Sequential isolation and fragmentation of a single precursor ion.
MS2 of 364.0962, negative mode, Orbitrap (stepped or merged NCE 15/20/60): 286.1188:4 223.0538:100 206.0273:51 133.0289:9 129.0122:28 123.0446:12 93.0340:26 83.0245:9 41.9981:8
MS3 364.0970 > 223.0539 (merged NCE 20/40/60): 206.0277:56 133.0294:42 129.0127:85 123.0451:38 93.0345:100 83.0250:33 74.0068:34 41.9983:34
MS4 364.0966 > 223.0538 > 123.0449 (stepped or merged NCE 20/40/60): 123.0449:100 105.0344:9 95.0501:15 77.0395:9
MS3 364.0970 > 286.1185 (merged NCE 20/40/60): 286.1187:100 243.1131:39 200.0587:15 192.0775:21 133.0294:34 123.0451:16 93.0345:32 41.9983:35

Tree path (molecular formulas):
C16H18N3O5S- -(C6H7NO3)-> C10H11N2O2S-
C16H18N3O5S- -(CH2O2S)-> C15H16N3O3-
adduct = [M-H]-
formula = C16H19N3O5S
class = Organoheterocyclic compounds > Lactams > Beta lactams
np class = Amino acids and Peptides > β-lactams
smiles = CC1(C)SC2C(NC(=O)C(N)c3ccc(O)cc3)C(=O)N2C1C(=O)O
name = amoxicillin
